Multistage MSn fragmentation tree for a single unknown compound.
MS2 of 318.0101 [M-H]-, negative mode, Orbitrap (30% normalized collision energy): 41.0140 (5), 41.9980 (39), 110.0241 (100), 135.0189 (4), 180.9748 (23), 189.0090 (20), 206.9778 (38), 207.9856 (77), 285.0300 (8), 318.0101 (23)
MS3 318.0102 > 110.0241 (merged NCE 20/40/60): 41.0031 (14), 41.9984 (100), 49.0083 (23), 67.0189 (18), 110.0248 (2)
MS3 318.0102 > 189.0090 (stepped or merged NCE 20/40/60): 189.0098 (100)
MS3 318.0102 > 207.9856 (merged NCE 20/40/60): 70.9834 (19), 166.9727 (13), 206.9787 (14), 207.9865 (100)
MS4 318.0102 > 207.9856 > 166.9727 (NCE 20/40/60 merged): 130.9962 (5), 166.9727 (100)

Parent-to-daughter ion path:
C14H9ClN3O2S- -(C9H5ClN2S)-> C5H4NO2-
1. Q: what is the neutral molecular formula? C14H10ClN3O2S
2. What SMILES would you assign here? O=C(NNc1nc(-c2ccc(Cl)cc2)cs1)c1ccco1
3. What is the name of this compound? N'-[4-(4-chlorophenyl)-1,3-thiazol-2-yl]-2-furohydrazide
